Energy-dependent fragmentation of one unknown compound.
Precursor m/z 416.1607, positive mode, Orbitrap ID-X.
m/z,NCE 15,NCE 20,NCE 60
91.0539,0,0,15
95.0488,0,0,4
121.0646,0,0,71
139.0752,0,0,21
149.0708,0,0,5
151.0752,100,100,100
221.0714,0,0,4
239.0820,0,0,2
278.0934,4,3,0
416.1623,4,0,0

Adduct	[M+H]+
Formula	C24H21N3O4
Smiles	COc1ccc(CNC(=O)c2nn(-c3ccccc3)c3ccccc3c2=O)c(OC)c1
